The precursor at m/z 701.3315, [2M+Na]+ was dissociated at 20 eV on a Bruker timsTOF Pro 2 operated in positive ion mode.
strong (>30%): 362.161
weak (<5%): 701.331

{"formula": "C17H26ClN3O2", "precursor_ion": "C34H52Cl2N6NaO4+", "rdbe": "6"}
